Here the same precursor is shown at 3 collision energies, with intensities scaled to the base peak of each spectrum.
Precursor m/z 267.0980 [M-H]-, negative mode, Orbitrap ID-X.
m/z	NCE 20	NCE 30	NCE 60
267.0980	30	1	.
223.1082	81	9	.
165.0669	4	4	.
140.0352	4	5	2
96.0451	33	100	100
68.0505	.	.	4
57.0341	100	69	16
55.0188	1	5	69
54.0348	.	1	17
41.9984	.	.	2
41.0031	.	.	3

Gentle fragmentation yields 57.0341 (C3H5O-) as the main ion, while stronger fragmentation makes 96.0451 (C5H6NO-) the main ion.
Question: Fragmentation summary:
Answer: 223.1082 C11H15N2O3-; 96.0451 C5H6NO-; 57.0341 C3H5O-; 55.0188 C3H3O-; 54.0348 C3H4N-
Question: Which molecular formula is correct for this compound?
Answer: C12H16N2O5
Question: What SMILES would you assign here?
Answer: Cc1nc(C)c(C(=O)N2CCOCC2CC(=O)O)o1
